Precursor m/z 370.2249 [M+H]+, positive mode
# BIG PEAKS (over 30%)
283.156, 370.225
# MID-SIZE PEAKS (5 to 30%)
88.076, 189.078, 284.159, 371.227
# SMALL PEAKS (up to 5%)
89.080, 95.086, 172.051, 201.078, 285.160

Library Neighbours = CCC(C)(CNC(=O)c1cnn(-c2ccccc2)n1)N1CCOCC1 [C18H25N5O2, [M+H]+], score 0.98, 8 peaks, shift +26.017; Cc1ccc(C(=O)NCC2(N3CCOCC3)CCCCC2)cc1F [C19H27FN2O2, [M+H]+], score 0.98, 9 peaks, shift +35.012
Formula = C20H27N5O2
Precursor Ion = C20H28N5O2+
Fragments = 283.156 C16H19N4O+; 201.078 C10H9N4O+; 189.078 C9H9N4O+; 172.051 C9H6N3O+; 88.076 C4H10NO+
Smiles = O=C(NCC1(N2CCOCC2)CCCCC1)c1cnn(-c2ccccc2)n1
Instrument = Bruker timsTOF Pro 2
Collision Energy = 20 eV
Ccs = 193.6
